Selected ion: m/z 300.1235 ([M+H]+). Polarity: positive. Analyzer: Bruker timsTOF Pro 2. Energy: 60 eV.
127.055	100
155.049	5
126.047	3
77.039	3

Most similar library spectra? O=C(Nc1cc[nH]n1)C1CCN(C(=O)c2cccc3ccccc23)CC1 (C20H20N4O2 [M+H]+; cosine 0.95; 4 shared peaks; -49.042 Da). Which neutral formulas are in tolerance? C10H17N7O2S (-0.7 ppm), C8H19FN5O4P (+1.2 ppm), C17H17NO4 (+1.6 ppm), C18H13N5 (-2.9 ppm); 34 CHNOPSFCl formulas within 10 ppm. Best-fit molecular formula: C17H17NO4. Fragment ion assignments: 155.049 C11H7O+, 127.055 C10H7+, 126.047 C10H6+, 77.039 C6H5+. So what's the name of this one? 2-[4-(naphthalene-1-carbonyl)morpholin-3-yl]acetic acid. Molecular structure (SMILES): O=C(O)CC1COCCN1C(=O)c1cccc2ccccc12.
